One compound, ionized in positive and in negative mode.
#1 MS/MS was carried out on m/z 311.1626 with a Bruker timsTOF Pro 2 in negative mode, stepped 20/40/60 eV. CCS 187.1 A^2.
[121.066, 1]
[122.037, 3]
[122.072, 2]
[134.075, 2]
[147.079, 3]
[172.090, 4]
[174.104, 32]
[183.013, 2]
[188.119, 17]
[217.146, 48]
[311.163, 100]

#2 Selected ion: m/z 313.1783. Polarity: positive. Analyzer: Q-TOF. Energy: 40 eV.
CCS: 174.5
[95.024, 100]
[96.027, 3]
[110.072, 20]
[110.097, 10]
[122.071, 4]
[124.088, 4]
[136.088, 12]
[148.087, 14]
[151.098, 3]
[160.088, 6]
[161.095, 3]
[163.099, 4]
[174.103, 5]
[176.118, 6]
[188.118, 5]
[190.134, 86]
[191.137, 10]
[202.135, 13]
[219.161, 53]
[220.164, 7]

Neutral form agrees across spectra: 312.1699 from 311.1626 as [M-H]-; 312.1710 from 313.1783 as [M+H]+.
- Which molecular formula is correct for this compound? C16H20N6O
- Which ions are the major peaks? from the [M-H]- precursor, 217.146 C12H17N4-, 188.119 C11H14N3-, 174.104 C10H12N3-, 172.090 C10H10N3-
- Predicted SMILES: O=C(c1cc[nH]n1)N1CC(c2nc(C3CC3)n[nH]2)C(C2CC2)C1
- Name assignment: 3-cyclopropyl-5-[(3R,4R)-4-cyclopropyl-1-(1H-pyrazole-3-carbonyl)pyrrolidin-3-yl]-1H-1,2,4-triazole
